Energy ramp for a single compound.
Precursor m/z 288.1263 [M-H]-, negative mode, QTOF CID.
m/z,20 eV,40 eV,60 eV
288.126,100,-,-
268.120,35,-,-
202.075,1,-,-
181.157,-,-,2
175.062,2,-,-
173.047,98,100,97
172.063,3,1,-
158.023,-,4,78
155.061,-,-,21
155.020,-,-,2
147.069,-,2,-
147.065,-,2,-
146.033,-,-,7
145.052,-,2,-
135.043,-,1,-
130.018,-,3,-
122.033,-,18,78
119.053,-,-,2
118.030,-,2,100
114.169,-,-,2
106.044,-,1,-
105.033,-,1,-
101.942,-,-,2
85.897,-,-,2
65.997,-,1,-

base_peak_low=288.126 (C14H15FN5O-); base_peak_high=118.030 (C7H4NO-)
1. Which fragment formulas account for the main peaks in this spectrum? 268.120 C14H14N5O-; 173.047 C8H5N4O-; 158.023 C7H2N4O-; 118.030 C7H4NO-
2. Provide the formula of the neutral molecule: C14H16FN5O
3. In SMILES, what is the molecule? Cc1nc2ccc(NC(=O)N3CC(F)(C4CC4)C3)cn2n1
